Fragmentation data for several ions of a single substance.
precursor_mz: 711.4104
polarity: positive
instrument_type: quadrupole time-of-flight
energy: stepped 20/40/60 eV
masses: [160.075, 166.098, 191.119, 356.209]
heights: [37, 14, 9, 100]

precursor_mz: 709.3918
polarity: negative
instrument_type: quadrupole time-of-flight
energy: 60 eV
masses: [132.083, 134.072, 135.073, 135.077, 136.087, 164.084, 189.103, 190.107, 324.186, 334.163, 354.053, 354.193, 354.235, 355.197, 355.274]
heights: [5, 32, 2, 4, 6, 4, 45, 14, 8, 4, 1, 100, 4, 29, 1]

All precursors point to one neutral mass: 355.2016 from 711.4104 as [2M+H]+, 355.1995 from 709.3918 as [2M-H]-.
1. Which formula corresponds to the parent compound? C19H25N5O2
2. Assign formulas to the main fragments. from the [2M-H]- precursor, 354.193 C19H24N5O2-; 189.103 C11H13N2O-; 136.087 C7H10N3-; 134.072 C7H8N3-; 132.083 C9H10N-
3. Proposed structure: Cc1nc(C2CC2)ccc1C(=O)N(C)CC1OCCC1c1nc(C)n[nH]1
